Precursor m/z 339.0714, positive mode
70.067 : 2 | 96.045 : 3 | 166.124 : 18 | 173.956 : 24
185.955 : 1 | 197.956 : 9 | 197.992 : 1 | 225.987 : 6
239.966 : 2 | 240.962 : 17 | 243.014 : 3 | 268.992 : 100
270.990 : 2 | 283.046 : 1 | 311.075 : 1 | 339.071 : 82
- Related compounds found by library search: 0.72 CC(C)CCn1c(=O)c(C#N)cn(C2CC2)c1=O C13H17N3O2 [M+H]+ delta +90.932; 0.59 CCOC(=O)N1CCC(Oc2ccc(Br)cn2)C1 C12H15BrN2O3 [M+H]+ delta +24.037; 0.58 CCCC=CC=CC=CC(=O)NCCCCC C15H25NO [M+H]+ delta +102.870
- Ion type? [M+H]+
- Neutral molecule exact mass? 338.0630
- Molecular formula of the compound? C15H19BrN2O2
- Annotate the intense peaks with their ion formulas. 268.992 C10H10BrN2O2+; 173.956 C5H5BrNO+; 166.124 C10H16NO+
- SMILES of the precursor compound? CC(C(=O)N1CCC(Oc2cncc(Br)c2)C1)C1CC1
- Which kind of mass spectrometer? Bruker timsTOF Pro 2
- CE: 20 eV
